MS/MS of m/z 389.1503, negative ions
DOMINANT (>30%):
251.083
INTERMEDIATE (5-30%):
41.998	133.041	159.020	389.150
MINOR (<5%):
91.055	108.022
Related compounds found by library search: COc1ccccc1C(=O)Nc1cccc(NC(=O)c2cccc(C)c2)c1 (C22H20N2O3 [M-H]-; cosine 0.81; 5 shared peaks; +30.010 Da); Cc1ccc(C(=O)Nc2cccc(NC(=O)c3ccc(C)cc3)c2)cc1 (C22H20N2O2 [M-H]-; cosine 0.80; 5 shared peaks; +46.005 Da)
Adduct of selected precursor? [M-H]-
Formula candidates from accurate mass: C23H22N2O4 (-1.0 ppm), C24H23FN2S (+2.5 ppm), C16H22N8O2S (-2.7 ppm), C17H27ClN2O6 (+4.6 ppm); 57 CHNOPSFCl formulas within 5 ppm
Which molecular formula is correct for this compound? C23H22N2O4
Inferred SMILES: COc1cccc(OC)c1C(=O)Nc1cccc(NC(=O)c2ccccc2C)c1
Instrument: Orbitrap ID-X, MSn scans merged into one pseudo-MS2
Which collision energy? stepped or merged NCE 20/40/45/60
